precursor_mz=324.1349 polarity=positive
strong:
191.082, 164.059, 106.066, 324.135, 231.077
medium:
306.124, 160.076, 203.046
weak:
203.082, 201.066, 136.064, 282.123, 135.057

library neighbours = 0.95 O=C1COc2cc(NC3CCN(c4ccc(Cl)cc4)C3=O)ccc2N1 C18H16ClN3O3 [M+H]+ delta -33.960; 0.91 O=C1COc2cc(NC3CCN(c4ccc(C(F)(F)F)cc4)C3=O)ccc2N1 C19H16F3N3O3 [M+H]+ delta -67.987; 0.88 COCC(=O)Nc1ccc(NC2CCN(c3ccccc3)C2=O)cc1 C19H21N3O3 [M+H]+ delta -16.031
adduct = [M+H]+
candidate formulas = C18H17N3O3 (+2.0 ppm), C9H22N7O2PS (-5.3 ppm), C18H20ClF2N (+7.4 ppm); 42 CHNOPSFCl formulas within 10 ppm
formula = C18H17N3O3
precursor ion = C18H18N3O3+
fragments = 306.124 C18H16N3O2+; 231.077 C12H11N2O3+; 191.082 C10H11N2O2+; 164.059 C8H8N2O2+; 106.066 C7H8N+
name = 7-[(2-oxo-1-phenylpyrrolidin-3-yl)amino]-3,4-dihydro-2H-1,4-benzoxazin-3-one
smiles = O=C1COc2cc(NC3CCN(c4ccccc4)C3=O)ccc2N1
instrument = Bruker timsTOF Pro 2
collision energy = 20 eV
ccs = 183.6
